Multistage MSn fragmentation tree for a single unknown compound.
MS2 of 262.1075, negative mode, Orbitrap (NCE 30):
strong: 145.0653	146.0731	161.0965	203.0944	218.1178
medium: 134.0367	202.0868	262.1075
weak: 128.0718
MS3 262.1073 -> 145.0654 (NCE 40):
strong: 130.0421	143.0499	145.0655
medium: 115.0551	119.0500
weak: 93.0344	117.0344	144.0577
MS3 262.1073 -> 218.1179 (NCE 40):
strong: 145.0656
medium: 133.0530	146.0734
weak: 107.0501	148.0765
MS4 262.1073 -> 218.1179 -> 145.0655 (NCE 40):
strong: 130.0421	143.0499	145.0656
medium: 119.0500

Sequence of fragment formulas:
C14H16NO4- -(C4H7NO3)-> C10H9O-
C14H16NO4- -(CO2)-> C13H16NO2- -(C3H7NO)-> C10H9O-
1. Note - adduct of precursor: [M-H]-
2. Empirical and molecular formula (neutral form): C14H17NO4
3. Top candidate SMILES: O=C(O)C1CCC(=O)N(C)C1c1ccc(OC)cc1
